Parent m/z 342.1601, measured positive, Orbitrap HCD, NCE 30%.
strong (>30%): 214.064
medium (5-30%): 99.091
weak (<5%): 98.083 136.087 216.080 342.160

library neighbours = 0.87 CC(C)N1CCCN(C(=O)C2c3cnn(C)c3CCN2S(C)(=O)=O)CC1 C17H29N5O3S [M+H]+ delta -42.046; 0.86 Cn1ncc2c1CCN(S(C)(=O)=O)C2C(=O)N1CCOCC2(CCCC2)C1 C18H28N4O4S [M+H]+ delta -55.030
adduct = [M+H]+
formula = C14H23N5O3S
fragments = 216.080 C8H14N3O2S+, 214.064 C8H12N3O2S+, 99.091 C5H11N2+
smiles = CN1CCN(C(=O)C2c3cnn(C)c3CCN2S(C)(=O)=O)CC1
